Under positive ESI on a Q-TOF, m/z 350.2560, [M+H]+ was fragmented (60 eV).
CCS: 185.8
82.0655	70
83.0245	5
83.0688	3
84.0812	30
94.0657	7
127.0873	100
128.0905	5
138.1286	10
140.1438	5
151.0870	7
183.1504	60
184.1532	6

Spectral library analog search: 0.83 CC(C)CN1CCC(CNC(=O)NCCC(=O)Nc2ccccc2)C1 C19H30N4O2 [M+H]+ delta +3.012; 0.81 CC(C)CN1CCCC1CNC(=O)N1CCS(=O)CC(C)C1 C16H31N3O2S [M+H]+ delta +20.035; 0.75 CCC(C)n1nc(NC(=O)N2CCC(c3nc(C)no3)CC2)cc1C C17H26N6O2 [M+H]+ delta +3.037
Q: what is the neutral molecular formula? C18H31N5O2
Top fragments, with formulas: 183.1504 C10H19N2O+; 138.1286 C9H16N+; 127.0873 C6H11N2O+; 84.0812 C5H10N+; 82.0655 C5H8N+
Any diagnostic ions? 84.0812 = tetrahydropyridinium (piperidine type)
Which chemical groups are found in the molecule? tertiary amine; urea; piperidine; pyrrolidine
Deduced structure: Cc1noc(C2CCN(C(=O)NCC3CCN(CC(C)C)C3)CC2)n1
Best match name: 4-(3-methyl-1,2,4-oxadiazol-5-yl)-N-{[1-(2-methylpropyl)pyrrolidin-3-yl]methyl}piperidine-1-carboxamide
